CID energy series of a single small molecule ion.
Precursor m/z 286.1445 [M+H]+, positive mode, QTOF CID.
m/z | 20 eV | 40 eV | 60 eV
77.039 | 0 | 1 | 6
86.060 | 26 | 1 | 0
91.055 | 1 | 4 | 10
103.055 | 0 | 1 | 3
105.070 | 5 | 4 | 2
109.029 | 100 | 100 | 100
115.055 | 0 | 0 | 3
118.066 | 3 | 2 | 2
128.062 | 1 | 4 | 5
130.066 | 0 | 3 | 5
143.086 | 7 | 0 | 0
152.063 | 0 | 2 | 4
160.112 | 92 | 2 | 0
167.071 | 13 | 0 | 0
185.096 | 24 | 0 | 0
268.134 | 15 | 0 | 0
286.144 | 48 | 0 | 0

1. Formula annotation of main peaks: 268.134 C17H18NO2+, 167.071 C9H11O3+, 160.112 C11H14N+, 109.029 C6H5O2+, 91.055 C7H7+, 86.060 C4H8NO+
2. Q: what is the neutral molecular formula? C17H19NO3
3. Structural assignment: N1(C(=O)c2ccc(C)o2)CC(C)OC(c2ccccc2)C1
